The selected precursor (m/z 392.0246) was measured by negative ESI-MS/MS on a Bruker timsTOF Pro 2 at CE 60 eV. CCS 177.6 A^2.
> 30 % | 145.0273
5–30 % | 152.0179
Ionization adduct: [M-H]-. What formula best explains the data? C15H14F3NO4S2. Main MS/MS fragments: 152.0179 C7H6NOS-, 145.0273 C7H4F3-. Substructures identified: ester, methoxy, sulfonamide, benzene ring, thiophene, trifluoromethyl. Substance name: methyl 4,5-dimethyl-2-[2-(trifluoromethyl)benzenesulfonamido]thiophene-3-carboxylate. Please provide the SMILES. COC(=O)c1c(NS(=O)(=O)c2ccccc2C(F)(F)F)sc(C)c1C.
